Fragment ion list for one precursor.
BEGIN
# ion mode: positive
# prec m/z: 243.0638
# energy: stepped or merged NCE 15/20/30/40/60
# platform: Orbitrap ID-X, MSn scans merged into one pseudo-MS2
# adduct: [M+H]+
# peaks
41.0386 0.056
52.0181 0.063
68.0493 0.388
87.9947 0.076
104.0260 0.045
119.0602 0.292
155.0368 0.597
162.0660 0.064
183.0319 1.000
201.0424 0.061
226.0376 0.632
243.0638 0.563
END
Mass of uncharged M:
242.0571
What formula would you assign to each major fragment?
226.0376 C9H9ClN3O2+; 201.0424 C8H10ClN2O2+; 183.0319 C8H8ClN2O+; 162.0660 C8H8N3O+; 68.0493 C4H6N+; 52.0181 C3H2N+; 41.0386 C3H5+
Assignment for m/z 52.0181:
C3H2N+
Losses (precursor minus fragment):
H3N (ammonia) to 226.0376
Composition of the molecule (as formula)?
C9H11ClN4O2
What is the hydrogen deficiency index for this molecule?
6
Candidate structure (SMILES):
C1CCN(Cc2nc(O)nc(O)c2Cl)C1=N
Which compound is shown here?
Tipiracil
